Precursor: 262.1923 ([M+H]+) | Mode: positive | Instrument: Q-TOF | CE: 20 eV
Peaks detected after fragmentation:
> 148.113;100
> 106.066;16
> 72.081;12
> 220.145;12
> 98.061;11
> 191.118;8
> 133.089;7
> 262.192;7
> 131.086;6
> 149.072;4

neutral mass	261.1841
precursor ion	C15H24N3O+
fragments	220.145 C12H18N3O+; 191.118 C11H15N2O+; 148.113 C10H14N+; 133.089 C9H11N+; 131.086 C10H11+; 106.066 C7H8N+; 98.061 C5H8NO+; 72.081 C4H10N+
neutral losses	C3H6 (propene) to 220.145
formula	C15H23N3O
rdbe	6
groups	aniline nitrogen, urea, benzene ring
smiles	C=CCN(C)C(=O)NCc1cccc(NC(C)C)c1
